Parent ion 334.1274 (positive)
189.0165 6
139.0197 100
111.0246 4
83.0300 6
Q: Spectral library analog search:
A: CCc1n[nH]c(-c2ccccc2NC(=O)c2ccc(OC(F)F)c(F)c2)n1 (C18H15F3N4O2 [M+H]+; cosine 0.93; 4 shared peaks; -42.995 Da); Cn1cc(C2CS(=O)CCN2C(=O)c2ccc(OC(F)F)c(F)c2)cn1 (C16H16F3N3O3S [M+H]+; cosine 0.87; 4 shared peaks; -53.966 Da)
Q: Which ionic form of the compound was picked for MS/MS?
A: [M+H]+
Q: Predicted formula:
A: C15H18F3NO4
Q: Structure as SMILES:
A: COCC1(O)CCN(C(=O)c2ccc(OC(F)F)cc2F)CC1
Q: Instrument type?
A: Bruker timsTOF Pro 2
Q: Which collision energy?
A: 60 eV
Q: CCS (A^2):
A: 174.3
